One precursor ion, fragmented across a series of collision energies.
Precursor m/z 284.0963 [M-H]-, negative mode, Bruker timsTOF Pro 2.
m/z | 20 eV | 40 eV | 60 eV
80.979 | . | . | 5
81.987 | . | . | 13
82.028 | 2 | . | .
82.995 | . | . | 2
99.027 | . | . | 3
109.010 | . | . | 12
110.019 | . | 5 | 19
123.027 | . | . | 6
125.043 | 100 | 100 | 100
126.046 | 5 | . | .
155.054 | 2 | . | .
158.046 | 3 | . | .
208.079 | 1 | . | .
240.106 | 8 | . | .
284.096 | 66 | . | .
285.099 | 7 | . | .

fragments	125.043 C7H9S-, 110.019 C6H6S-, 109.010 C6H5S-, 81.987 C4H2S-
formula	C13H19NO4S
smiles	COCCC(NC(=O)c1ccc(C(C)C)s1)C(=O)O
